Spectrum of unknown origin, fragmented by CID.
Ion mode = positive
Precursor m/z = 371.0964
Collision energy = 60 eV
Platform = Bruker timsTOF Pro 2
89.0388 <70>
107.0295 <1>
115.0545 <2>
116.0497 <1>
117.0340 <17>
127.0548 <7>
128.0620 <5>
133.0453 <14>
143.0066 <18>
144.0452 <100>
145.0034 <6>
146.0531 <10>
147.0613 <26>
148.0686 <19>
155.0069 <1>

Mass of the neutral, [M+H]+ basis: 371.0964 - 1.0073 = 370.0891 Da
Elemental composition C20H16ClFN2O2 (+1.9 ppm, RDBE 13), picked from 148 formulas within 10 ppm.
Candidate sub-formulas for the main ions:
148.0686 C10H9F+, loss of C10H8ClN2O2
147.0613 C10H8F+, loss of C10H9ClN2O2
146.0531 C10H7F+, loss of C10H10ClN2O2
143.0066 C7H5ClF+, loss of C13H12N2O2
133.0453 C9H6F+, loss of C11H11ClN2O2
128.0620 C10H8+, loss of C10H9ClFN2O2
89.0388 C7H5+, loss of C13H12ClFN2O2
Fragment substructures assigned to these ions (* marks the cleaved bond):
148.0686 *c1cc(C2CC(*)C2)ccc1F
147.0613 *c1cc(C2CC(*)C2)ccc1F
146.0531 *c1cc(C2CC(*)C2)ccc1F
143.0066 *C(*)c1ccc(F)c(Cl)c1
Thus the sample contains 1-oxo-N-[(1r,3r)-3-(3-chloro-4-fluorophenyl)cyclobutyl]-1,2-dihydroisoquinoline-3-carboxamide (C20H16ClFN2O2), drawn as O=C(NC1CC(c2ccc(F)c(Cl)c2)C1)c1cc2ccccc2c(=O)[nH]1.
